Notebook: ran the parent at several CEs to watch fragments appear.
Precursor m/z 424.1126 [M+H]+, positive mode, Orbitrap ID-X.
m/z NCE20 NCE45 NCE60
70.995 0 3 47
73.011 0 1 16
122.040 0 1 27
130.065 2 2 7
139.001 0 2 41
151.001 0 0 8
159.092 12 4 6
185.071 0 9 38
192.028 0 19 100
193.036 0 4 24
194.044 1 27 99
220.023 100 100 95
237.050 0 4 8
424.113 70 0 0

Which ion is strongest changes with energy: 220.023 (C11H7FNOS+) at the low end, 192.028 (C10H7FNS+) at the high end.
Formula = C22H18FN3O3S
Smiles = Cc1nc(-c2ccccc2F)sc1C(=O)NC(Cc1c[nH]c2ccccc12)C(=O)O
